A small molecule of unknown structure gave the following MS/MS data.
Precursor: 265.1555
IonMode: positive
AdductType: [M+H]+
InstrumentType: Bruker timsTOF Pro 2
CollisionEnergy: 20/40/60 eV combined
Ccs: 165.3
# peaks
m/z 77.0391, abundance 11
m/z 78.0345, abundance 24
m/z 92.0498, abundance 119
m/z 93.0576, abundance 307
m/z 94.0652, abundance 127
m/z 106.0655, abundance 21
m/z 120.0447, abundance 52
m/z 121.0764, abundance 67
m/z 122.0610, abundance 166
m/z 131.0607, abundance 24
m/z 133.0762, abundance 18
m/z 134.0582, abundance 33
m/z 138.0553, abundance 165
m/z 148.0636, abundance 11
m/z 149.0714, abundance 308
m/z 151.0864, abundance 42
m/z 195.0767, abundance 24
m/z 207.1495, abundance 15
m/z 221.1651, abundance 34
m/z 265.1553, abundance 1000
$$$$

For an [M+H]+ ion, the uncharged species has mass 265.1555 - 1.0073 = 264.1482 Da.
The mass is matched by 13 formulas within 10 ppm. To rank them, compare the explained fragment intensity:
C14H20N2O3 +3.1 ppm, 83%
C7H17FN8O2 +9.0 ppm, 54%
C12H17FN6 -6.2 ppm, 44%
C8H21N6O2P +7.1 ppm, 41%
C12H22F2N2S +4.0 ppm, 29%
Top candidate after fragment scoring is C14H20N2O3 at +3.1 ppm with RDBE 6.
With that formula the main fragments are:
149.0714 C8H9N2O+, loss of C6H12O2
138.0553 C7H8NO2+, loss of C7H13NO
122.0610 C7H8NO+, loss of C7H13NO2
94.0652 C6H8N+, loss of C8H13NO3
93.0576 C6H7N+, loss of C8H14NO3
These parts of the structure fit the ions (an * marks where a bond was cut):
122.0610 *C(=O)c1ccc(C)nc1
94.0652 *c1ccc(C)nc1
93.0576 *c1ccc(C)nc1
Match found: C14H20N2O3 / Cc1ccc(C(=O)N(CC(=O)O)CC(C)(C)C)cn1
A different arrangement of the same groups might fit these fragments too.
